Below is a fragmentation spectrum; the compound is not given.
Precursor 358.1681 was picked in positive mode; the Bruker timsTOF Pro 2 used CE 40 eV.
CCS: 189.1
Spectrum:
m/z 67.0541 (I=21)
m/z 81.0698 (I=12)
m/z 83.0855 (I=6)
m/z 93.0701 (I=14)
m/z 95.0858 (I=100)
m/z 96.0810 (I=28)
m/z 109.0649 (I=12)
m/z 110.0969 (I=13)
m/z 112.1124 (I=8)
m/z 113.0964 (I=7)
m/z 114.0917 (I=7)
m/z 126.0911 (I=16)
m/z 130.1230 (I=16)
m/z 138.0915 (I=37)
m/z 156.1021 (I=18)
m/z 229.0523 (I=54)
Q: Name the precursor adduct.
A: [M+H]+
Q: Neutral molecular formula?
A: C18H20FN5O2
Q: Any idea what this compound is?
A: N-[1-(2-cyano-3-fluorophenyl)-1H-pyrazol-3-yl]-4-(2-hydroxyethyl)piperidine-1-carboxamide
Q: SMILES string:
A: N#Cc1c(F)cccc1-n1ccc(NC(=O)N2CCC(CCO)CC2)n1
